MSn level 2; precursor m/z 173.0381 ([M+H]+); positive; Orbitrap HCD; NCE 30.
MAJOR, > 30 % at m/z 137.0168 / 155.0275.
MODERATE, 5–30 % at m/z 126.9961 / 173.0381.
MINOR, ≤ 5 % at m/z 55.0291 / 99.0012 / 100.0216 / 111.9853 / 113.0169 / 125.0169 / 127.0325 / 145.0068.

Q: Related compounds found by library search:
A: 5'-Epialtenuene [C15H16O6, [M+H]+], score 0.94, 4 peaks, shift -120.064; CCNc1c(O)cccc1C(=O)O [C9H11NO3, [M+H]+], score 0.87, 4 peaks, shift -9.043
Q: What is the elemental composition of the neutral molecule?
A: C6H8N2O2S
Q: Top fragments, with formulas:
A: 155.0275 C6H7N2OS+, 137.0168 C6H5N2S+, 126.9961 C4H3N2OS+
Q: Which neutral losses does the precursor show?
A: H2O (water) to 155.0275; H4O2 (two waters) to 137.0168
Q: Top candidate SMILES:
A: CCNc1scnc1C(=O)O
